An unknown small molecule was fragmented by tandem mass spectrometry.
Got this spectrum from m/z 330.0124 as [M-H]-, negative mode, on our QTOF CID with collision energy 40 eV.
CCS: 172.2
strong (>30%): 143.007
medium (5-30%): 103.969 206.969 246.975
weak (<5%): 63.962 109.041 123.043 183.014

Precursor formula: C12H10ClFN3O3S-. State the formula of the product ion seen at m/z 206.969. C7H5ClFO2S-. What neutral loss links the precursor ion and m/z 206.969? C5H5N3O. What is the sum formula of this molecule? C12H11ClFN3O3S. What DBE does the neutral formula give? 8. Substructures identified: aniline nitrogen, sulfonamide, benzene ring, aryl fluoride, aryl chloride. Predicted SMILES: S(=O)(=O)(Cc1ccc(F)c(Cl)c1)Nc1noc(C2CC2)n1.
